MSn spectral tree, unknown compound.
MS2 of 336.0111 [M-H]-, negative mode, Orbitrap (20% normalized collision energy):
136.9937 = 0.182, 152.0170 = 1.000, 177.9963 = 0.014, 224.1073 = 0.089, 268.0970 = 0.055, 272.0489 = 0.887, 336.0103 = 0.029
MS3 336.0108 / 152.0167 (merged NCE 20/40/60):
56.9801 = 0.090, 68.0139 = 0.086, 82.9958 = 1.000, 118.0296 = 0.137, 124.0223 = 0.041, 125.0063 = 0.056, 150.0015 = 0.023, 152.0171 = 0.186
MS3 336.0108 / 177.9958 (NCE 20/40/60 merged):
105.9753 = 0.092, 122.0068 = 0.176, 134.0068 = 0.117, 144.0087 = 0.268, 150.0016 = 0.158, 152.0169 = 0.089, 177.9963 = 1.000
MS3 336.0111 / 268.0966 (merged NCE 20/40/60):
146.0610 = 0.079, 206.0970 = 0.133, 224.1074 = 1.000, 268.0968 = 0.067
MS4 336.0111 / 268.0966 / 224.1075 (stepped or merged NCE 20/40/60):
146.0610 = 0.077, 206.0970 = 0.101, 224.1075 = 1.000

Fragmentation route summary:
C13H10N3O4S2-, minus C6H4N2O3S gives C7H6NOS-
formula	C13H11N3O4S2
smiles	CN1C(C(=O)Nc2ccccn2)=C(O)c2sccc2S1(=O)=O
name	tenoxicam
